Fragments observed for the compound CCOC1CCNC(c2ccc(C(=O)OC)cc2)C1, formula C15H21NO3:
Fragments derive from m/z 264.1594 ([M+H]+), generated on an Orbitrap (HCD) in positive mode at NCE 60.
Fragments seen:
peak_list <- data.frame(x = c(157.064, 149.059, 130.077, 129.070, 121.064, 117.069, 105.069, 91.054, 73.064, 58.065, 55.054, 45.033),
  intensity = c(23, 62, 31, 38, 43, 34, 49, 33, 43, 27, 15, 100),
  ion = c("C11H9O+", "C9H9O2+", "C10H10+", "C10H9+", "C8H9O+", "C9H9+", "C8H9+", "C7H7+", "C4H9O+", "C3H8N+", "C4H7+", "C2H5O+"))
